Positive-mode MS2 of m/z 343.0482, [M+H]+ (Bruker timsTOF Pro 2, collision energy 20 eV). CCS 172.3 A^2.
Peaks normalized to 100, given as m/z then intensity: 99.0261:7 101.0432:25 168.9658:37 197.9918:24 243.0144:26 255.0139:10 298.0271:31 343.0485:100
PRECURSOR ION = C14H20BrN2OS+
FRAGMENTS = 298.0271 C13H17BrNS+; 243.0144 C9H12BrN2O+; 168.9658 C7H6Br+
FORMULA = C14H19BrN2OS
RDBE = 6
GROUPS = amide; tertiary amine; thioether; benzene ring; aryl bromide
NAME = 2-{[(3-bromophenyl)methyl](thian-4-yl)amino}acetamide
SMILES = Brc1cccc(CN(CC(N)=O)C2CCSCC2)c1
